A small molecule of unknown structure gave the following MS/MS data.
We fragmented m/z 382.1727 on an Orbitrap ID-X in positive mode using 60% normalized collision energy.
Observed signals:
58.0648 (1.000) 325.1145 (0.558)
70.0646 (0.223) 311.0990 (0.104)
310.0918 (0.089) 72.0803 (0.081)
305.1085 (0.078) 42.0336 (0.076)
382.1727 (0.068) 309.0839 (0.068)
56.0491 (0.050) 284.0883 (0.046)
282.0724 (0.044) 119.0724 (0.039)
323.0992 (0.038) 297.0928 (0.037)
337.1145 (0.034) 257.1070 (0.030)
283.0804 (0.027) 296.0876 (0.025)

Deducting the [M+H]+ adduct from the precursor gives 382.1727 - 1.0073 = 381.1654 Da.
41 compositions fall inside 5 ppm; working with C22H21F2N3O (+0.4 ppm; RDBE 13).
Candidate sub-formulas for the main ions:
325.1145 C19H15F2N2O+, loss of C3H7N
311.0990 C18H13F2N2O+, loss of C4H9N
310.0918 C18H12F2N2O+, loss of C4H10N
305.1085 C19H14FN2O+, loss of C3H8FN
72.0803 C4H10N+, loss of C18H12F2N2O
70.0646 C4H8N+, loss of C18H14F2N2O
58.0648 C3H8N+, loss of C19H14F2N2O
Class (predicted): Organoheterocyclic compounds > Diazinanes > Piperazines
These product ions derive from CN1CCN(c2ccc(-c3ccncc3-c3cc(F)c(O)c(F)c3)cc2)CC1, molecular formula C22H21F2N3O.
